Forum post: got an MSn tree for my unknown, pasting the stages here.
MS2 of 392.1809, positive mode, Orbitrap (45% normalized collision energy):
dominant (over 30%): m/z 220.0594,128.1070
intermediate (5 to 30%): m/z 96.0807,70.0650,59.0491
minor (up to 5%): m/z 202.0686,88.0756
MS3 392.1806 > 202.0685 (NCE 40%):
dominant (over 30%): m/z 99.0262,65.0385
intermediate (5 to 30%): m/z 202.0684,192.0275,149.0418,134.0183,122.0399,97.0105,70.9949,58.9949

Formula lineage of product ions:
C20H27FN3O2S+ -(C8H15FN2O2)-> C12H12NS+
1. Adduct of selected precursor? [M+H]+
2. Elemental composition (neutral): C20H26FN3O2S
3. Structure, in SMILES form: COCCN1CCC(NC(=O)C(C)(C)c2csc(-c3ccccc3F)n2)C1
